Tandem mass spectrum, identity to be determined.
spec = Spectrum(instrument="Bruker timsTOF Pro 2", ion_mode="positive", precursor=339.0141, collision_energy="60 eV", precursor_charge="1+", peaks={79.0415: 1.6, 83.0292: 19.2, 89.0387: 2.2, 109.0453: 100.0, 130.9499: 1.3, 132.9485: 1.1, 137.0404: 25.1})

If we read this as [M+H]+, the neutral should be 339.0141 - 1.0073 = 338.0068 Da.
Elemental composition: C14H12BrFN2O2, +0.6 ppm, RDBE 9.
Interpreting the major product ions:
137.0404 C8H6FO+, loss of C6H7BrN2O
109.0453 C7H6F+, loss of C7H7BrN2O2; fluorobenzyl
The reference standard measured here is N-(5-bromo-1-methyl-4-oxo-1,4-dihydropyridin-3-yl)-4-fluoro-2-methylbenzamide, C14H12BrFN2O2, Cc1cc(F)ccc1C(=O)Nc1cn(C)cc(Br)c1=O.
